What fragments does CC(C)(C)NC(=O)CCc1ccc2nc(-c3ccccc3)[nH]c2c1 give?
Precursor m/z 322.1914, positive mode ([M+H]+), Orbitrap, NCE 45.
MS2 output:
82.065 16 C5H8N+
197.096 3
207.092 100 C14H11N2+
208.099 5 C14H12N2+
221.107 5 C15H13N2+
249.102 17 C16H13N2O+
266.129 67 C16H16N3O+
322.191 27 C20H24N3O+
